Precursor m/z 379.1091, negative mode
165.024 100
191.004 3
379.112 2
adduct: [M-H]-
formula: C17H16N8OS
smiles: O=C(NCc1ccccc1Cn1cncn1)Nc1cn[nH]c1-c1nccs1
instrument: Orbitrap ID-X
collision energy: NCE 30%
